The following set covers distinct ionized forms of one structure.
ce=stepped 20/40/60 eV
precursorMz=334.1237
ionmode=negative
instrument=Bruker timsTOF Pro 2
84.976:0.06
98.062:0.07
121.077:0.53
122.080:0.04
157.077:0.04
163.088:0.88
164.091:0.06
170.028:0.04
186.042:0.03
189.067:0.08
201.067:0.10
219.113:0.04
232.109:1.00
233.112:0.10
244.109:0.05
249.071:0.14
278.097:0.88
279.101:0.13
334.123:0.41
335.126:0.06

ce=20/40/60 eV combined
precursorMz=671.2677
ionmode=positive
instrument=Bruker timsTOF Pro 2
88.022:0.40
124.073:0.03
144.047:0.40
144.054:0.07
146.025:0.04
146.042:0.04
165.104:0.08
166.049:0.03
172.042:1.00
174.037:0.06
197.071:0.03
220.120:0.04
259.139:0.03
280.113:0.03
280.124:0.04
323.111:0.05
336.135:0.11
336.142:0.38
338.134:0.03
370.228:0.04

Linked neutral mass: 335.1310 from 334.1237 as [M-H]-; 335.1302 from 671.2677 as [2M+H]+
FORMULA	C16H21N3O3S
FRAGMENTS	from the [M-H]- precursor, 278.097 C13H16N3O2S-; 249.071 C12H13N2O2S-; 232.109 C12H14N3O2-; 163.088 C9H11N2O-; 121.077 C7H9N2-
SMILES	c1(NC(=O)C2CSCN2C(=O)CC)cc(NC(C)=O)ccc1C
